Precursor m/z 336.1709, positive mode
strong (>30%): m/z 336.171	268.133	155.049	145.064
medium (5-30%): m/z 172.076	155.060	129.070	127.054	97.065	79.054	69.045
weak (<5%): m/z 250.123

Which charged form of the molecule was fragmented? [M+H]+
From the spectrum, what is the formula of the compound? C20H21N3O2
Fragment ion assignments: 268.133 C17H18NO2+, 172.076 C11H10NO+, 155.049 C11H7O+, 129.070 C10H9+, 127.054 C10H7+, 97.065 C6H9O+, 79.054 C6H7+, 69.045 C3H5N2+
SMILES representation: O=C(NC1CC(Cn2ccnc2)CC1O)c1ccc2ccccc2c1
Which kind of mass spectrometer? Orbitrap ID-X
Collision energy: NCE 20/30/60 merged
